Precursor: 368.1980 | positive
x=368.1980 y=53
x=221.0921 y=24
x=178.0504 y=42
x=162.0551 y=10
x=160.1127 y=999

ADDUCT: [M+H]+
FORMULA: C21H25N3O3
GROUPS: amide; phenol; aniline nitrogen; benzene ring; pyrrolidine
SMILES: CC(=O)Nc1ccc(O)c(C(=O)N(C)Cc2ccccc2N2CCCC2)c1
INSTRUMENT: Bruker timsTOF Pro 2
COLLISION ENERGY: 20 eV
CCS: 188.4
